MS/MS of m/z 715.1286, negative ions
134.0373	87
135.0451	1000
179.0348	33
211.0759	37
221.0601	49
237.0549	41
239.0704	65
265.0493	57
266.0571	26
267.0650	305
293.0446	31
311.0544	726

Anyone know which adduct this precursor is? [M-H]-. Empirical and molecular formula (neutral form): C36H28O16. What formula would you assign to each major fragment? 311.0544 C17H11O6-, 267.0650 C16H11O4-, 265.0493 C16H9O4-, 239.0704 C15H11O3-, 237.0549 C15H9O3-, 221.0601 C15H9O2-, 135.0451 C8H7O2-, 134.0373 C8H6O2-. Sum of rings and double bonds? 23. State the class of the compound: Phenylpropanoids and polyketides / 2-arylbenzofuran flavonoids. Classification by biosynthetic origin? Shikimates and Phenylpropanoids > Lignans > Neolignans. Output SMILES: O=C(C=Cc1cc(O)c2oc(-c3ccc(O)c(O)c3)c(C(=O)OC(Cc3ccc(O)c(O)c3)C(=O)O)c2c1)OC(Cc1ccc(O)c(O)c1)C(=O)O. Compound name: Schizotenuin A. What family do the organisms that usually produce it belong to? Lamiaceae. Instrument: Orbitrap ID-X. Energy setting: NCE 60%.
